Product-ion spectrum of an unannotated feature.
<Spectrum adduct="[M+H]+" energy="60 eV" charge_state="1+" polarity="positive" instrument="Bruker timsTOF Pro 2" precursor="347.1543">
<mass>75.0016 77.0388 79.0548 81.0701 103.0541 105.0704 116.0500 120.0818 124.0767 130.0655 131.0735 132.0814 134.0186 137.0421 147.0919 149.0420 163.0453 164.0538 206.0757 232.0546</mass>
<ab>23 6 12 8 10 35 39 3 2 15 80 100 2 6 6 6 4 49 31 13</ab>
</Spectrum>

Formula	C17H22N4O2S
Smiles	Cc1cc(C)cc(-c2nnc(NC(=O)NCC3CCC(O)C3)s2)c1
